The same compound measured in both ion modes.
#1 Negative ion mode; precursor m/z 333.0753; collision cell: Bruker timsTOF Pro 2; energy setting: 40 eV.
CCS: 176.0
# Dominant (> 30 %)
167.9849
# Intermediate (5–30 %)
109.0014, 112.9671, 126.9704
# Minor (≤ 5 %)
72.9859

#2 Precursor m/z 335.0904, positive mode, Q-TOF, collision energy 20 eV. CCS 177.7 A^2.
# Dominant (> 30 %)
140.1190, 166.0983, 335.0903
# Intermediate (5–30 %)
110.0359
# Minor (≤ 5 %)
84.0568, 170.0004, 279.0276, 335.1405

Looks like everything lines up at 334.0826 from 333.0753 as [M-H]-; 334.0831 from 335.0904 as [M+H]+ neutral.
Elemental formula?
C11H13F3N6OS
Assign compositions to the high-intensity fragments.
from the [M+H]+ precursor, 279.0276 C7H6F3N6OS+; 170.0004 C3H3F3N3S+; 166.0983 C8H12N3O+; 140.1190 C7H14N3+; 110.0359 C4H4N3O+
Top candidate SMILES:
CC(C)Cn1cc(NC(=O)Nc2nnc(C(F)(F)F)s2)cn1
